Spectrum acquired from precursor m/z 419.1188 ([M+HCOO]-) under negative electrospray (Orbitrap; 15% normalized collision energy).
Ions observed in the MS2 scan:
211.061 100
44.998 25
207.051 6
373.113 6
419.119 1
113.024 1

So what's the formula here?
C16H22O10
Which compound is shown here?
C16H22O10
Canonical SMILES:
COc1cc(C(=O)OC2OC(CO)C(O)C(O)C2O)cc(OC)c1OC
